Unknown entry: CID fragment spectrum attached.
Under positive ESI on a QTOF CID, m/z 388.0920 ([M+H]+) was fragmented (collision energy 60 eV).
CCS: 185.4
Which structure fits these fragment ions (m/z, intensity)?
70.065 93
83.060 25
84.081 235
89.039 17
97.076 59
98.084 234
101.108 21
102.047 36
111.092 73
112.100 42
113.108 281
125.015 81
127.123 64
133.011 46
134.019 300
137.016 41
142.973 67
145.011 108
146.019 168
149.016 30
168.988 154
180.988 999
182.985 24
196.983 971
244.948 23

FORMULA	C16H22ClN3O2S2
SMILES	N(CCN1CCN(C)CC1)S(=O)(=O)c1c(C)sc2ccc(Cl)cc12
